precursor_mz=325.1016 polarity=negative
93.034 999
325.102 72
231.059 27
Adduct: [M-H]-
Neutral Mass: 326.1089
Formula: C18H18N2O2S
Groups: amide, nitrile, benzene ring, thiophene
Smiles: N#Cc1c(NC(=O)CCOc2ccccc2)sc2c1CCCC2
Instrument: Orbitrap ID-X
Collision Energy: NCE 30
